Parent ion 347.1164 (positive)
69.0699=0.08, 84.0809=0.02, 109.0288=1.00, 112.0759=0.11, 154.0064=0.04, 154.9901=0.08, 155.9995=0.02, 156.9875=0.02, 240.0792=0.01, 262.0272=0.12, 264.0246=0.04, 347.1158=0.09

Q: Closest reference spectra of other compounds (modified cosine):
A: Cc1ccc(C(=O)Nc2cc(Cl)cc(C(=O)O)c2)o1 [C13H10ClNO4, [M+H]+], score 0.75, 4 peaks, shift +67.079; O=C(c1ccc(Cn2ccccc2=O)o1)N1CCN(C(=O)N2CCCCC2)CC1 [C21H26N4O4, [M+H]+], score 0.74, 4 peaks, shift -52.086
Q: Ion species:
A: [M+H]+
Q: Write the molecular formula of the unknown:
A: C18H19ClN2O3
Q: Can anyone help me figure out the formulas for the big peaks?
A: 262.0272 C13H9ClNO3+, 112.0759 C6H10NO+, 109.0288 C6H5O2+
Q: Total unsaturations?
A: 10
Q: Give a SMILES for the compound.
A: O=C(Nc1ccc(C(=O)N2CCCCC2)c(Cl)c1)c1ccoc1C
Q: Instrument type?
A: Bruker timsTOF Pro 2
Q: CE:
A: 40 eV
Q: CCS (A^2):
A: 186.0
